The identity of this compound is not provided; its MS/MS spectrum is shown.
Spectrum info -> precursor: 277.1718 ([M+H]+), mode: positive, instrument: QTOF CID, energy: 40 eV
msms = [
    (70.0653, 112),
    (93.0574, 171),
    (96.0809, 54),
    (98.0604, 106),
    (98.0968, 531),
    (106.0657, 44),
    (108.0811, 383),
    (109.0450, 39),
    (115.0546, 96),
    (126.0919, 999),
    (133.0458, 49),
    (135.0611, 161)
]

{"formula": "C16H21FN2O", "smiles": "C1CC(C(=O)NC2CC2c2cccc(F)c2)CCN1C", "name": "N-[(1R,2S)-2-(3-fluorophenyl)cyclopropyl]-1-methylpiperidine-4-carboxamide"}
